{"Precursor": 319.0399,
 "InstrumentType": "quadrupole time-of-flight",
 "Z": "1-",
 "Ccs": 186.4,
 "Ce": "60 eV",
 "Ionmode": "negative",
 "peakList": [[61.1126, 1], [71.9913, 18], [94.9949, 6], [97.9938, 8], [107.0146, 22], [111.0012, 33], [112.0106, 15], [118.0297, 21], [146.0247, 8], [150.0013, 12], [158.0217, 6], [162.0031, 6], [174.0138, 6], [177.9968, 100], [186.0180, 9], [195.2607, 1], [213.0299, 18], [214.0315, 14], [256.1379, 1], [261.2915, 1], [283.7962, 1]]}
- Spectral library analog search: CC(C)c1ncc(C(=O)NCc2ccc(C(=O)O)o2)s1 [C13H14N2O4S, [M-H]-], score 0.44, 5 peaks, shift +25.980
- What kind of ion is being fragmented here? [M-H]-
- Give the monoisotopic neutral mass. 320.0467
- Candidate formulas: C14H12N2O5S (+1.5 ppm), C13H14ClFO6 (+2.8 ppm), C10H11F2N4O4P (-4.4 ppm), C7H15ClF2N6S2 (+4.9 ppm); 93 CHNOPSFCl formulas within 10 ppm
- Formula: C14H12N2O5S
- Name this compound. 2-{[(2,3-dihydro-1,4-benzodioxin-6-yl)formamido]methyl}-1,3-thiazole-4-carboxylic acid
- Please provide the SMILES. O=C(NCc1nc(C(=O)O)cs1)c1ccc2c(c1)OCCO2
